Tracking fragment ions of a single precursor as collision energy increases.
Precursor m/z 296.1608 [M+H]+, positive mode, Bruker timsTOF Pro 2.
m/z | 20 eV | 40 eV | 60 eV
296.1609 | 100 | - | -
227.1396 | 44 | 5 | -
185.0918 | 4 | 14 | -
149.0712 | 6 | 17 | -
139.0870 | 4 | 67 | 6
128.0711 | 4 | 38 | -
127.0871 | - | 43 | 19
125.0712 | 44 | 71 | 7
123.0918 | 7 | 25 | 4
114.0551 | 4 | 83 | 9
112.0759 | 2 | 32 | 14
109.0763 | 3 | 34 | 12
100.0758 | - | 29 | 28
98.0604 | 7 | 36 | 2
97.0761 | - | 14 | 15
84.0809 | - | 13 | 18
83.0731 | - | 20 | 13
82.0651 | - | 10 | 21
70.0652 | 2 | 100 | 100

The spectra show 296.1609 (C14H22N3O4+) as the strongest signal at low energy, with 70.0652 (C4H8N+) taking its place at high energy.
fragments: 149.0712 C8H9N2O+; 139.0870 C7H11N2O+; 128.0711 C6H10NO2+; 127.0871 C6H11N2O+; 125.0712 C6H9N2O+; 123.0918 C7H11N2+; 114.0551 C5H8NO2+; 112.0759 C6H10NO+
formula: C14H21N3O4
name: 2-(1-{2-[(1,3,5-trimethyl-1H-pyrazol-4-yl)oxy]acetyl}pyrrolidin-2-yl)acetic acid
smiles: c1(C)nn(C)c(C)c1OCC(=O)N1CCCC1CC(=O)O
